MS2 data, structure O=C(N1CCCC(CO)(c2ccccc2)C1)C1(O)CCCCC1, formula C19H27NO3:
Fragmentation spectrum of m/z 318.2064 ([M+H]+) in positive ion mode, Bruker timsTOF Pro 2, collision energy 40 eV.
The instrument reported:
# dominant (>30%)
91.0546 174.1280 81.0704 109.0652 192.1385
# intermediate (5-30%)
99.0809 129.0701 79.0547
CCS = 175.2
